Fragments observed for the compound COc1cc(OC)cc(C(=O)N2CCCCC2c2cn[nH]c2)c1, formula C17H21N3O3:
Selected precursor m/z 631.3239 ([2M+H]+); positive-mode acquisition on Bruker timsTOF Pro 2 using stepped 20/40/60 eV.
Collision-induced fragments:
108.0826 8
165.0551 71
248.1278 9
316.1654 100
